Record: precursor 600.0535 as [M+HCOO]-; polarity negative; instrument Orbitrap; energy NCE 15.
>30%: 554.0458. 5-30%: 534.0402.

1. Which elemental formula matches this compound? C22H17Cl2F6N3O3
2. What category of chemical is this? Benzene and substituted derivatives / Benzoic acids and derivatives
3. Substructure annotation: amide; benzene ring; trifluoromethyl; aryl chloride
4. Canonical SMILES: Cc1cc(C2=NOC(c3cc(Cl)cc(Cl)c3)(C(F)(F)F)C2)ccc1C(=O)NCC(=O)NCC(F)(F)F
5. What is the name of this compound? Fluralaner
